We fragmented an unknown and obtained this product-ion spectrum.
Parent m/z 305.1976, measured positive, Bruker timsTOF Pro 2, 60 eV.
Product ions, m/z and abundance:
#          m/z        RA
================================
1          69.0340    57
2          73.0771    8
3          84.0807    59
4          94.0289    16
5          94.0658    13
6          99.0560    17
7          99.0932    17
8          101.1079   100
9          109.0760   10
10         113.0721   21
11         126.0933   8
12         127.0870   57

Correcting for [M+H]+, the parent compound comes out at 305.1976 - 1.0073 = 304.1903 Da.
12 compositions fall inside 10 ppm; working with C16H24N4O2 (+1.3 ppm; RDBE 7).
The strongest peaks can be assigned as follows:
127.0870 C6H11N2O+, loss of C10H14N2O
113.0721 C5H9N2O+, loss of C11H16N2O
101.1079 C5H13N2+, loss of C11H12N2O2
99.0932 C5H11N2+, loss of C11H14N2O2
99.0560 C4H7N2O+, loss of C12H18N2O
94.0658 C6H8N+, loss of C10H17N3O2
94.0289 C5H4NO+, loss of C11H21N3O
84.0807 C5H10N+, loss of C11H15N3O2
69.0340 C4H5O+, loss of C12H20N4O
Q: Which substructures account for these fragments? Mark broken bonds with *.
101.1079 *N1CCCN(*)CC1
99.0932 *N1CCCN(*)CC1
94.0658 *CCn1cccc1
69.0340 *C(=O)C1CC1
Result: 4-cyclopropanecarbonyl-N-[2-(1H-pyrrol-1-yl)ethyl]-1,4-diazepane-1-carboxamide | C16H24N4O2 | O=C(NCCn1cccc1)N1CCCN(C(=O)C2CC2)CC1
